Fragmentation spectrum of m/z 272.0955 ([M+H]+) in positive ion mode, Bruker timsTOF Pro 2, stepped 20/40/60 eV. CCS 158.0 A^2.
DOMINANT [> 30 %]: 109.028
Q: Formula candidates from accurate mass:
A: C12H17NO4S (+1.5 ppm), C7H12F3N5O3 (-3.7 ppm), C8H16F2N3O3P (-5.6 ppm); 23 CHNOPSFCl formulas within 10 ppm
Q: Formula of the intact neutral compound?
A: C12H17NO4S
Q: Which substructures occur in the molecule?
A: amide, sulfone, furan
Q: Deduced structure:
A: Cc1occc1C(=O)N1CCS(=O)(=O)C(C)C1C
